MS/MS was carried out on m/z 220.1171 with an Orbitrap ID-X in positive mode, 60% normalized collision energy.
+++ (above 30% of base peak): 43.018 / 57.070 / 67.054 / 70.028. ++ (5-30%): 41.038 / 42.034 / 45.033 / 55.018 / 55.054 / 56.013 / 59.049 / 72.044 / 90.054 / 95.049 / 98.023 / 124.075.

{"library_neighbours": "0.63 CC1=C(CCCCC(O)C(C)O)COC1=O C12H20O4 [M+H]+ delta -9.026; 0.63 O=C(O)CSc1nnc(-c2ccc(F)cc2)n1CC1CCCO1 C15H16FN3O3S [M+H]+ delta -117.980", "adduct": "[M+H]+", "candidate_formulas": "C10H18FNOS (+2.3 ppm), C9H17NO5 (-3.9 ppm), C5H13F4N5 (-4.0 ppm)", "formula": "C9H17NO5", "class": "Organic oxygen compounds > Organooxygen compounds > Alcohols and polyols", "np_class": "Amino acids and Peptides / Small peptides / Dipeptides", "smiles": "CC(C)(CO)C(O)C(=O)NCCC(=O)O", "name": "pantothenic acid", "reported_from": "Caenorhabditis elegans"}
